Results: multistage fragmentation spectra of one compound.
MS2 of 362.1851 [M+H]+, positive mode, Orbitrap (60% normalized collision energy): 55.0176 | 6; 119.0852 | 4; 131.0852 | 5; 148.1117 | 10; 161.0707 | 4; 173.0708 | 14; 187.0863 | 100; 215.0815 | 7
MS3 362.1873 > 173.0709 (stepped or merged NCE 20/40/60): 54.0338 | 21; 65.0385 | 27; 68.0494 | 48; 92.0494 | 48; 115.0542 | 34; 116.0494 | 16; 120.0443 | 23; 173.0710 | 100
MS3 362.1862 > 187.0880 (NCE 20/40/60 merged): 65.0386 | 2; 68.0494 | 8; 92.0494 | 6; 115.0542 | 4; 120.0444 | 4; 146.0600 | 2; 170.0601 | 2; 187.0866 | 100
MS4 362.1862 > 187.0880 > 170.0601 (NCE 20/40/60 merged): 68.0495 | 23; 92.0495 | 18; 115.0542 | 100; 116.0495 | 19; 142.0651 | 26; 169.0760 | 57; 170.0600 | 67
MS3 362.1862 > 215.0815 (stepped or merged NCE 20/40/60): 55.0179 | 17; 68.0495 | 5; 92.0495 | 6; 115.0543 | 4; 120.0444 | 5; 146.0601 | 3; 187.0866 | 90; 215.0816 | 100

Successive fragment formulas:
C22H24N3O2+ -(C12H15NO)-> C10H9N2O+
C22H24N3O2+ -(C11H13NO)-> C11H11N2O+ -(H3N)-> C11H8NO+
C22H24N3O2+ -(C10H13N)-> C12H11N2O2+
Question: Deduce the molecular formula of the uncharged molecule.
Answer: C22H23N3O2
Question: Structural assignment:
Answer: c1cccc2c1C(C)CN(C(=O)CCCc1nc3ccccc3c(=O)[nH]1)C2
